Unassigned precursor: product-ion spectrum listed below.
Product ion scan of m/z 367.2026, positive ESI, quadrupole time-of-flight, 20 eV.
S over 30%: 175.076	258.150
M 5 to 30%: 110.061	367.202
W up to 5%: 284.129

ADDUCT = [M+H]+
FORMULA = C22H26N2O3
SMILES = Cc1cnccc1OC1CCN(C(=O)c2cccc3c2OCC3(C)C)CC1
